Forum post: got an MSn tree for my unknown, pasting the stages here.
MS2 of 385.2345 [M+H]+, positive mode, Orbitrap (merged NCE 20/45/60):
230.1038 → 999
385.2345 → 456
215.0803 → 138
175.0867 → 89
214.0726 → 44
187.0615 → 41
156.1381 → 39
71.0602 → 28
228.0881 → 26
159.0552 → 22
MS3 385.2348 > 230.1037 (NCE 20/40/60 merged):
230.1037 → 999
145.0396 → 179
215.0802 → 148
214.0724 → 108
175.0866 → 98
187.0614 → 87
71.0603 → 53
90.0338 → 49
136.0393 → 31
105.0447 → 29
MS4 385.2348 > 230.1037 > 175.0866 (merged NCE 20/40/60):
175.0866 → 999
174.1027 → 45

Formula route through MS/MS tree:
C20H29N6O2+ -(C9H17NO)-> C11H12N5O+ -(CHN3)-> C10H11N2O+
{"formula": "C20H28N6O2", "smiles": "CN(C)c1ncn(-c2cccc(NC(=O)N3CCC(C4CCOCC4)C3)c2)n1"}
